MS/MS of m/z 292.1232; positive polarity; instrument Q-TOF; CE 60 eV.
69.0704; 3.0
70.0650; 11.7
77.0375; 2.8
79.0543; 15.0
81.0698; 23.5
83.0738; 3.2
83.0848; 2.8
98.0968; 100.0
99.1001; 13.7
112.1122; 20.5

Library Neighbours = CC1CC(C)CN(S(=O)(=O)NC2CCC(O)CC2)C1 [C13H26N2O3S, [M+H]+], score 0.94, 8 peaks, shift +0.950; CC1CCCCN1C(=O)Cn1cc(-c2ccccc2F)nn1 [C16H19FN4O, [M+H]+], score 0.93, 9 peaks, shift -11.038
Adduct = [M+H]+
Formula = C13H17N5OS
Fragments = 112.1122 C7H14N+, 98.0968 C6H12N+, 83.0738 C5H9N+, 81.0698 C6H9+, 79.0543 C6H7+, 70.0650 C4H8N+, 69.0704 C5H9+
Groups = amide; thiophene
Smiles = c1csc(-c2nnn(CC(=O)N3CCCCCC3)n2)c1
Name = 1-(azepan-1-yl)-2-[5-(thiophen-2-yl)-2H-1,2,3,4-tetrazol-2-yl]ethan-1-one
